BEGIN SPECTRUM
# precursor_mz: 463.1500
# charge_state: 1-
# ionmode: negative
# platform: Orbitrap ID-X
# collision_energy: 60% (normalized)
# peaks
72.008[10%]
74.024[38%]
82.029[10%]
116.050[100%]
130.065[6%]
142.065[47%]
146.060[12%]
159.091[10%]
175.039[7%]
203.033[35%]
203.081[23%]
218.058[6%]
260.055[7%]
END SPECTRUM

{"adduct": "[M-H]-", "neutral_mass": "464.1584", "precursor_ion": "C25H23N2O7-", "fragments": "203.081 C11H11N2O2-, 203.033 C11H7O4-, 159.091 C10H11N2-, 142.065 C10H8N-, 116.050 C8H6N-, 82.029 C4H4NO-, 74.024 C2H4NO2-, 72.008 C2H2NO2-", "diagnostic_ions": "74.024 = glycinate", "formula": "C25H24N2O7", "rdbe": "15", "class": "Carboxylic acids and derivatives", "groups": "carboxylic acid; amide; methoxy; benzene ring; indole", "smiles": "COc1cc2oc(=O)c(CC(=O)NC(Cc3c[nH]c4ccccc34)C(=O)O)c(C)c2cc1OC"}
